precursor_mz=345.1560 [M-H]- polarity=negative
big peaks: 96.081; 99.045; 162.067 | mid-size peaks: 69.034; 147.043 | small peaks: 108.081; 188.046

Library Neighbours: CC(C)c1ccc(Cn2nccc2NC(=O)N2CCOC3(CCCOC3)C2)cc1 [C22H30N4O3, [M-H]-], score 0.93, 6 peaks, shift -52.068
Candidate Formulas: C13H27FO9 (-1.8 ppm), C14H28F2O5S (+2.1 ppm), C17H22N4O4 (-2.4 ppm), C11H27ClN4O6 (+3.9 ppm), C10H28ClN6O3P (-4.7 ppm); 27 CHNOPSFCl formulas within 5 ppm
Formula: C17H22N4O4
Groups: urea, morpholine, furan, pyrazole
Smiles: Cn1nc(-c2ccco2)cc1NC(=O)N1CCOC2(CCCOC2)C1
Instrument: Orbitrap ID-X
Collision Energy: NCE 45%
